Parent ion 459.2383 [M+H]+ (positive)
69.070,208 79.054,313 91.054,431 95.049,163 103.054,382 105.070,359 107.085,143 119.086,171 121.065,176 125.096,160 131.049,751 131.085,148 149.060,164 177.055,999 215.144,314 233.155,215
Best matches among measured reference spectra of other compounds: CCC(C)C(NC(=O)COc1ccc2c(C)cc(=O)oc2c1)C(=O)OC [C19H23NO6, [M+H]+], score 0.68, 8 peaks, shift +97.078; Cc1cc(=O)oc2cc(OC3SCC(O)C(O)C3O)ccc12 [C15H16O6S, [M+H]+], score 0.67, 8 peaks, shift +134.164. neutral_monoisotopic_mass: 458.2305. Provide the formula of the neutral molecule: C26H34O7. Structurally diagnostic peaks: 69.070 = prenyl cation. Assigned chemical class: Fatty Acyls / Fatty acids and conjugates. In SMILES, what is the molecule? COC1C(OC(=O)C=CC=CC=CC=CC(=O)O)CCC2(CO2)C1C1(C)OC1CC=C(C)C. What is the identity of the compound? fumagillin. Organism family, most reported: Trichocomaceae. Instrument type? Orbitrap ID-X. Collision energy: merged NCE 15/20/60.
